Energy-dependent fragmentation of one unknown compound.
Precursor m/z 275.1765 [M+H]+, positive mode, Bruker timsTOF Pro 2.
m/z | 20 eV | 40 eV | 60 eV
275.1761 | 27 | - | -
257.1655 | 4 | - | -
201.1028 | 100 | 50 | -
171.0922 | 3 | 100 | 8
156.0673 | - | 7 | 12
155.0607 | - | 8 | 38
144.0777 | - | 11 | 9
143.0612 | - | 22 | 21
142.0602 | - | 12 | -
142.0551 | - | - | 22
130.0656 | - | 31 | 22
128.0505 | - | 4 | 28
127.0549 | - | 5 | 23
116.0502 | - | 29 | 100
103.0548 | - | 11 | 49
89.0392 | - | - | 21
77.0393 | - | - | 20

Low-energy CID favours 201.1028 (C12H13N2O+), whereas high-energy CID favours 116.0502 (C8H6N+).
For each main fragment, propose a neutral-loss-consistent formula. 201.1028 C12H13N2O+; 171.0922 C11H11N2+; 155.0607 C10H7N2+; 143.0612 C9H7N2+; 142.0551 C9H6N2+; 130.0656 C9H8N+; 128.0505 C9H6N+; 127.0549 C10H7+
MolecularFormula: C16H22N2O2
Q: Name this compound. 3-[4-(3-hydroxy-3-methylbutyl)morpholin-2-yl]benzonitrile
What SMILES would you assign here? CC(C)(O)CCN1CCOC(c2cccc(C#N)c2)C1
